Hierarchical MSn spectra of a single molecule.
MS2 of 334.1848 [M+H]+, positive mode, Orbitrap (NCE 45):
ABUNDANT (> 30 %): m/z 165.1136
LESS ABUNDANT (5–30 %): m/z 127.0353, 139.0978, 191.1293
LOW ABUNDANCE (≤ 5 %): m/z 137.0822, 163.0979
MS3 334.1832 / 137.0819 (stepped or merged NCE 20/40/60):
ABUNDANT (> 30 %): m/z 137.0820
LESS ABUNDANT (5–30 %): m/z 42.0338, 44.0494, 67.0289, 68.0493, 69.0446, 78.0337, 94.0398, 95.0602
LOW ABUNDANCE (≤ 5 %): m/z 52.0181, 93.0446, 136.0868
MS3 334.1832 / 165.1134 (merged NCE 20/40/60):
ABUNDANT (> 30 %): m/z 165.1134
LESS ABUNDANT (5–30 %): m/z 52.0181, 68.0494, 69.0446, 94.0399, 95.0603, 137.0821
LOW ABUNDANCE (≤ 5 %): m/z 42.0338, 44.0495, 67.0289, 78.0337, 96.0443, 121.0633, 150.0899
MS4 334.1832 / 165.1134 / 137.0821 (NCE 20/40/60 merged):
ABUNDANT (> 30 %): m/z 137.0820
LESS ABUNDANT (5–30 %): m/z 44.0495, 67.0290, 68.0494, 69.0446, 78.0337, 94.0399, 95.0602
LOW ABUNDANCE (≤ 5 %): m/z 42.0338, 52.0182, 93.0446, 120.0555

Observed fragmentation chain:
C17H22F2N5+, minus C11H13F2N gives C6H9N4+
C17H22F2N5+, minus C9H9F2N gives C8H13N4+, minus C2H4 gives C6H9N4+
1. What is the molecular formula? C17H21F2N5
2. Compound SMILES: CCNc1ccnc(N2CCN(Cc3ccc(F)c(F)c3)CC2)n1
